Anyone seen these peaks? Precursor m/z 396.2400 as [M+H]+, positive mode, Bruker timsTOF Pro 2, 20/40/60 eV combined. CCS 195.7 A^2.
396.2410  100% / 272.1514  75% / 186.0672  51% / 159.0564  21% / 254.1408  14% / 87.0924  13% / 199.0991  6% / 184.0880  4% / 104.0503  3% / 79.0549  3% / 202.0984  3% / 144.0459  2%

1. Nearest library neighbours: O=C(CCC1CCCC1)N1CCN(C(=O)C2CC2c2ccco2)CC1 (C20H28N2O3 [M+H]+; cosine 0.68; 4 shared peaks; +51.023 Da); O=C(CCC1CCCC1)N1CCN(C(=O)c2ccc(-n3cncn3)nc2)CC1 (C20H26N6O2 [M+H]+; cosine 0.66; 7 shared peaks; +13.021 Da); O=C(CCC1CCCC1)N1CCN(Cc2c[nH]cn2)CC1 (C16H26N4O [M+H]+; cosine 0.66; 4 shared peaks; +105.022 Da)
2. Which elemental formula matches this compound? C22H29N5O2
3. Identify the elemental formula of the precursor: C22H30N5O2+
4. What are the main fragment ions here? 272.1514 C14H18N5O+; 254.1408 C14H16N5+; 199.0991 C11H11N4+; 186.0672 C10H8N3O+; 87.0924 C4H11N2+
5. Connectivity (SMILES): Cc1ccc(-n2cnnc2)c(C(=O)N2CCN(C(=O)CCC3CCCC3)CC2)c1
6. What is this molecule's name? 3-cyclopentyl-1-{4-[5-methyl-2-(4H-1,2,4-triazol-4-yl)benzoyl]piperazin-1-yl}propan-1-one
